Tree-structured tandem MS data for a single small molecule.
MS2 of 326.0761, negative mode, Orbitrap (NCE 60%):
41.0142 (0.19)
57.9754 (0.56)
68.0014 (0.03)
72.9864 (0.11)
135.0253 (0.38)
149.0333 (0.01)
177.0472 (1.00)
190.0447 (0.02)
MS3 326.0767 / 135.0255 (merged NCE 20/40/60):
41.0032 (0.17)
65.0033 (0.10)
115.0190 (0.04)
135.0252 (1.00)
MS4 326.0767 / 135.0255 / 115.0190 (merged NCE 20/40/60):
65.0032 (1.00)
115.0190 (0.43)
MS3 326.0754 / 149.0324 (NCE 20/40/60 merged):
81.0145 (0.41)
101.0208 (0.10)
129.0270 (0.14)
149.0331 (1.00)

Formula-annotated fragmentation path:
C17H13FN3OS-, minus C9H9N3S gives C8H4FO-, minus FH gives C8H3O-
1. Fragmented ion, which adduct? [M-H]-
2. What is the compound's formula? C17H14FN3OS
3. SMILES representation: Cc1ccccc1-c1nnc(NC(=O)Cc2ccc(F)cc2)s1
